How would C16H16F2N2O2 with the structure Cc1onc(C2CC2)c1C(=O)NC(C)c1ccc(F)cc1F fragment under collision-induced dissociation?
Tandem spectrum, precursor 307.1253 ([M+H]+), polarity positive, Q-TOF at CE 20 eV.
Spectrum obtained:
141.052 100 C8H7F2+
167.083 30 C8H11N2O2+
108.045 20
150.056 13 C8H8NO2+
307.127 7 C16H17F2N2O2+
121.046 3
149.072 2
CCS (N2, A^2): 167.6
